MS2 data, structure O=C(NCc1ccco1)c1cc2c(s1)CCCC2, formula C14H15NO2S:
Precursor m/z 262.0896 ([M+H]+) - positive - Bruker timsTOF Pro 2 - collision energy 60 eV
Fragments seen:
major [> 30 %]:
165.037; 81.033
moderate [5–30 %]:
137.042; 137.006; 122.018; 109.011; 104.062; 103.055; 97.011; 93.070; 91.054; 79.054; 77.039
minor [≤ 5 %]:
167.033; 135.027; 123.998; 96.003; 78.047; 70.995
